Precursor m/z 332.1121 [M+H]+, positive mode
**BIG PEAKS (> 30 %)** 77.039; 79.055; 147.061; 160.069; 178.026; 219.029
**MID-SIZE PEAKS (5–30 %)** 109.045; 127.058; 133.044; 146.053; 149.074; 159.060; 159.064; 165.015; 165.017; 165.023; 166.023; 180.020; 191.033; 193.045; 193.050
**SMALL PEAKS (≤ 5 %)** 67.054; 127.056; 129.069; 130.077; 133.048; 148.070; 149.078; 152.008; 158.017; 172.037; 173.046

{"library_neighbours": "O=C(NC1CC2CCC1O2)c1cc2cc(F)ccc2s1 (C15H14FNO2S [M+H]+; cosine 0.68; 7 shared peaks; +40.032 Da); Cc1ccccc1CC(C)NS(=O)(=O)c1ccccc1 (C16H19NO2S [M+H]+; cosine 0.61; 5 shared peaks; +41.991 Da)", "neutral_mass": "331.1042", "formula": "C18H18FNO2S", "fragments": "191.033 C11H8FS+; 109.045 C7H6F+; 77.039 C6H5+; 67.054 C5H7+", "diagnostic_ions": "109.045 = fluorobenzyl; 77.039 = phenyl", "smiles": "Cc1sc(C(=O)NC2C=CC(CO)C2)cc1-c1ccc(F)cc1", "instrument": "Bruker timsTOF Pro 2", "collision_energy": "60 eV", "ccs": "182.1"}
